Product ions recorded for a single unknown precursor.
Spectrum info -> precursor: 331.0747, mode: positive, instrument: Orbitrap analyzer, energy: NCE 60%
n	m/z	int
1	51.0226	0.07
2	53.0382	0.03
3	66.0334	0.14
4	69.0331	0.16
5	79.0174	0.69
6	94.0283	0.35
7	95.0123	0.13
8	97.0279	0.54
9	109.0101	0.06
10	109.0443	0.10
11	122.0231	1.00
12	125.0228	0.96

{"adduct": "[M+NH4]+", "formula": "C13H12FNO5S", "smiles": "Cc1cc(F)ccc1S(=O)(=O)NCc1ccc(C(=O)O)o1"}
